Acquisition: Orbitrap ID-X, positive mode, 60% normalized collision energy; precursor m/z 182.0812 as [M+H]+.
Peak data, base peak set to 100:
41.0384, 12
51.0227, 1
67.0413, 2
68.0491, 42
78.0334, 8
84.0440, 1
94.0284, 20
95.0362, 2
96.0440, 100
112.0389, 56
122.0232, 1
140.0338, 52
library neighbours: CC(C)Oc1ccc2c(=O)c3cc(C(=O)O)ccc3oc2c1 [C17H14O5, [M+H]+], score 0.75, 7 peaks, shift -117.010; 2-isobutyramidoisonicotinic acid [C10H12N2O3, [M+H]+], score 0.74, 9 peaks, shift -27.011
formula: C9H11NO3
smiles: CC(C)Oc1cncc(C(=O)O)c1
name: 5-Isopropoxynicotinic acid
